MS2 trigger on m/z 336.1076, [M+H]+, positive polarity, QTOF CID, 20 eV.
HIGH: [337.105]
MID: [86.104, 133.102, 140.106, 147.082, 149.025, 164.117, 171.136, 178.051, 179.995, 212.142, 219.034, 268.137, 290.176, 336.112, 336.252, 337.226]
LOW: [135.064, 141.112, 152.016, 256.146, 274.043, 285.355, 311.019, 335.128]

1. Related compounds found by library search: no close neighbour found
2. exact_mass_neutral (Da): 335.0991
3. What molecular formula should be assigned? C17H18FNO3S
4. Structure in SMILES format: C1COc2ccccc2C1CNS(=O)(=O)c1c(C)cccc1F
